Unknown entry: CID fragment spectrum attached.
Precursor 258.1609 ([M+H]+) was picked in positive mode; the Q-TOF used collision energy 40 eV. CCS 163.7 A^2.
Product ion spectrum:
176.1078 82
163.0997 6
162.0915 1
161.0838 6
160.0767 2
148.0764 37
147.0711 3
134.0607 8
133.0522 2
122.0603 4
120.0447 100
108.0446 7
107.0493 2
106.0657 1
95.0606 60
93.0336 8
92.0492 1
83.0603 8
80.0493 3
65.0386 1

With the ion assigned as [M+H]+, the free molecule has mass 258.1609 - 1.0073 = 257.1536.
Considering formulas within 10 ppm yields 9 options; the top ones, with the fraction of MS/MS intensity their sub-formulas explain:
C12H20FN3O2 -1.3 ppm, 30%
C7H21ClFN7 +2.0 ppm, 50%
C15H19N3O +3.2 ppm, 99%
C8H16FN9 +9.2 ppm, 22%
C12H23N3OS -10.0 ppm, 31%
m/z 176.1078 unexplained by C7H21ClFN7; explained by C15H19N3O as C11H14NO+.
The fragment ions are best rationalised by C15H19N3O (delta +3.2 ppm, RDBE 8).
Peak-by-peak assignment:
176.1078 C11H14NO+, loss of C4H6N2
148.0764 C9H10NO+, loss of C6H10N2
120.0447 C7H6NO+, loss of C8H14N2
95.0606 C5H7N2+, loss of C10H13NO
83.0603 C4H7N2+, loss of C11H13NO
The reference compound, Cn1nccc1CN1CC(C)(C)Oc2ccccc21, has the formula C15H19N3O.
